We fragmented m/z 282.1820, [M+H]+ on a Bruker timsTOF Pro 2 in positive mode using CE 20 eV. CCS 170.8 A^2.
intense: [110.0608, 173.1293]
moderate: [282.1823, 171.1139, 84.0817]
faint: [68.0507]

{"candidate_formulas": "C11H24FN3O4 (-1.3 ppm), C14H23N3O3 (+2.8 ppm), C11H27N3O3S (-9.2 ppm); 11 CHNOPSFCl formulas within 10 ppm", "formula": "C14H23N3O3", "rdbe": "5", "groups": "tertiary amine; carbamate; piperidine", "smiles": "CCOC(=O)NC1CCCN(Cc2c(C)noc2C)C1"}
